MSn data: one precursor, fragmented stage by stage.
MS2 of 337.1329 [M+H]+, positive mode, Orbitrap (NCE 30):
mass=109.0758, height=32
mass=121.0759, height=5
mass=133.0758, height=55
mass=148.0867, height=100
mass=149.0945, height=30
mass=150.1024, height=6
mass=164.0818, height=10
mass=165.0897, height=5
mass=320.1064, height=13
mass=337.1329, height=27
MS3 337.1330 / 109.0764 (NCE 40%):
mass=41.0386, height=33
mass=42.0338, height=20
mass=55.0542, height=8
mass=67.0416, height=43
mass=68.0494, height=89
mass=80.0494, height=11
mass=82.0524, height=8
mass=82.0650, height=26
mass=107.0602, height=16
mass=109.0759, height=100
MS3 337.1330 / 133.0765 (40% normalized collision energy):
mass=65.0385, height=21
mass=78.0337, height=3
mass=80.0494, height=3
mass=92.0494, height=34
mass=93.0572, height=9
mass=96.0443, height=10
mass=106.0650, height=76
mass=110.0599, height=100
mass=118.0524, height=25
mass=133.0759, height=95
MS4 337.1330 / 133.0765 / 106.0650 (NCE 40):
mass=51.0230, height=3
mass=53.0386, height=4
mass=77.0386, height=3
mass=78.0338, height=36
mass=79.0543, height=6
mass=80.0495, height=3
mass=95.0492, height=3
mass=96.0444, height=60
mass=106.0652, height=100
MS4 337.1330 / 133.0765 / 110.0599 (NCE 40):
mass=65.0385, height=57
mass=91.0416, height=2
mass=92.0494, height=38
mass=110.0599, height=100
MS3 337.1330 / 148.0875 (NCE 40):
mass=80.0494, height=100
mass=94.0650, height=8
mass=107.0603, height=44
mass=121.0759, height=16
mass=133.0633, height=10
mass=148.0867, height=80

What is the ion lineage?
C15H21N4O3S+, minus C9H12N2O3S gives C6H9N2+
C15H21N4O3S+, minus C7H12N2O3S gives C8H9N2+, minus CHN gives C7H8N+
C15H21N4O3S+, minus C7H11NO3S gives C8H10N3+
{"formula": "C15H20N4O3S", "smiles": "COc1cccc(S(=O)(=O)N2CC(N)C(c3cn(C)cn3)C2)c1"}
